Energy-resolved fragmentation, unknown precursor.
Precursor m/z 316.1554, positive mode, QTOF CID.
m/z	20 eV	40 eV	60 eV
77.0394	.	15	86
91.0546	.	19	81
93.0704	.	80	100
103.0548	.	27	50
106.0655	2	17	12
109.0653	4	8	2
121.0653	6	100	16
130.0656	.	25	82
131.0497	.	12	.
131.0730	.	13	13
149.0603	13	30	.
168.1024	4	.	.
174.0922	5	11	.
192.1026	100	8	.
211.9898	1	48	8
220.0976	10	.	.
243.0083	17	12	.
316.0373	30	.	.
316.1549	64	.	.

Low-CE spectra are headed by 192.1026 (C11H14NO2+); high-CE spectra are headed by 93.0704 (C7H9+).
1. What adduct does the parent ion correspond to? [M+H]+
2. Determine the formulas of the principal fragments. 220.0976 C12H14NO3+, 192.1026 C11H14NO2+, 174.0922 C11H12NO+, 149.0603 C9H9O2+, 131.0730 C9H9N+, 131.0497 C9H7O+, 130.0656 C9H8N+, 121.0653 C8H9O+
3. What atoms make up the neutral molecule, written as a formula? C18H21NO4
4. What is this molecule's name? 2-(2-{[3-(5-methylfuran-2-yl)morpholin-4-yl]methyl}phenyl)acetic acid
5. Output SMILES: Cc1ccc(C2COCCN2Cc2ccccc2CC(=O)O)o1
